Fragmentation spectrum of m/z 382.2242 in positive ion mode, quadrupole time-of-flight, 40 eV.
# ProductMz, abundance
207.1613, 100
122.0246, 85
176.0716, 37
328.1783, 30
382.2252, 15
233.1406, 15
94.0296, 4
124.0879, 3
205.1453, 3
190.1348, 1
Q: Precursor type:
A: [M+H]+
Q: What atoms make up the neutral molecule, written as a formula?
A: C21H27N5O2
Q: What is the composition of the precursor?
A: C21H28N5O2+
Q: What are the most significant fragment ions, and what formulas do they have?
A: 328.1783 C17H22N5O2+; 233.1406 C12H17N4O+; 207.1613 C11H19N4+; 176.0716 C10H10NO2+; 122.0246 C6H4NO2+
Q: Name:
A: 2-(cyclopropylmethoxy)-5-(4-{5H,6H,7H,8H-[1,2,4]triazolo[4,3-a]pyridin-3-yl}piperidine-1-carbonyl)pyridine
Q: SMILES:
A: C1CC(c2nnc3n2CCCC3)CCN1C(=O)c1ccc(OCC2CC2)nc1
